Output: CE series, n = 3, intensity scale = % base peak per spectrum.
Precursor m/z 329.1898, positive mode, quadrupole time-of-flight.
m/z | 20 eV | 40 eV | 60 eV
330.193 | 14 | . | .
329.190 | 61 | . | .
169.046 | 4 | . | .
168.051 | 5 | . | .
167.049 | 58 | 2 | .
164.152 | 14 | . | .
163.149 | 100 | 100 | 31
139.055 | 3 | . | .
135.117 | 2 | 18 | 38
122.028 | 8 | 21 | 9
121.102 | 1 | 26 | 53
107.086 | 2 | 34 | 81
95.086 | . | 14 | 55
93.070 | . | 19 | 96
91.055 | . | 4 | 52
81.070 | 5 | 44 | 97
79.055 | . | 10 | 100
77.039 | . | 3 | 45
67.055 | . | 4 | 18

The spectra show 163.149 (C12H19+) as the strongest signal at low energy, with 79.055 (C6H7+) taking its place at high energy.
Ionized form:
[M+H]+
Which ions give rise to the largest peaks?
163.149 C12H19+, 135.117 C10H15+, 122.028 C3H8NO2S+, 121.102 C9H13+, 107.086 C8H11+, 95.086 C7H11+, 93.070 C7H9+, 81.070 C6H9+
What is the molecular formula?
C16H28N2O3S
Compound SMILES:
CC(NS(C)(=O)=O)C(=O)NC(C)C12CC3CC(CC(C3)C1)C2
